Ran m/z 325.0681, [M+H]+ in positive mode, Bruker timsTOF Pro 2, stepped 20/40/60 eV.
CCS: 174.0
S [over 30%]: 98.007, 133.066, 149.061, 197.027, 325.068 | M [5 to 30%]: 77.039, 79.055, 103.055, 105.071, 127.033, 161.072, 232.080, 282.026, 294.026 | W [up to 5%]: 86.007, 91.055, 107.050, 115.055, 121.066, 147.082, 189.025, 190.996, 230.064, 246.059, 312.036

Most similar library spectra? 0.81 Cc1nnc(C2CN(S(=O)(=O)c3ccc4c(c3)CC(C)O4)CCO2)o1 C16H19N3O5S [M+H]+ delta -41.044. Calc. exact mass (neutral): 324.0602. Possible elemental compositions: C14H16N2O3S2 (+1.8 ppm), C8H19Cl2FN4O2S (+5.7 ppm), C12H5FN10O (-7.3 ppm); 91 CHNOPSFCl formulas within 10 ppm. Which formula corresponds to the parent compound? C14H16N2O3S2. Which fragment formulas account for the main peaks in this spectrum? 294.026 C13H12NO3S2+; 197.027 C9H9O3S+; 133.066 C9H9O+; 105.071 C8H9+; 103.055 C8H7+; 98.007 C4H4NS+; 79.055 C6H7+; 77.039 C6H5+. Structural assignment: CC1Cc2cc(S(=O)(=O)N(C)Cc3nccs3)ccc2O1.
